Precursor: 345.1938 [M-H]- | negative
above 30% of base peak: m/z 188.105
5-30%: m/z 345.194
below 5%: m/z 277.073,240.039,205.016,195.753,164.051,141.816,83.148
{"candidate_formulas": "C18H26N4O3 (+1.7 ppm), C12H28F2N4O5 (-4.9 ppm), C15H27F5N2O (-9.5 ppm); 28 CHNOPSFCl formulas within 10 ppm", "formula": "C18H26N4O3", "groups": "amide; lactam; urea; benzene ring", "smiles": "Cc1cc(C)cc(N2CCC(C(=O)NCCNC(=O)N(C)C)C2=O)c1", "instrument": "Bruker timsTOF Pro 2", "collision_energy": "20 eV", "ccs": "205.3"}
